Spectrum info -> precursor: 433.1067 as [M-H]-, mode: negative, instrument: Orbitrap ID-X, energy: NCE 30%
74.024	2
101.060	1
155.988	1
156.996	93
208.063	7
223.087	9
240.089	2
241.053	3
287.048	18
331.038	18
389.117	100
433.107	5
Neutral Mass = 434.1148
Formula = C20H22N2O7S
Fragments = 389.117 C19H21N2O5S-; 331.038 C15H11N2O5S-; 287.048 C14H11N2O3S-; 241.053 C11H13O4S-; 156.996 C6H5O3S-
Class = Benzoic acids and derivatives
Smiles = CC(C)(C)C(=O)Oc1ccc(S(=O)(=O)Nc2ccccc2C(=O)NCC(=O)O)cc1
Name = Sivelestat
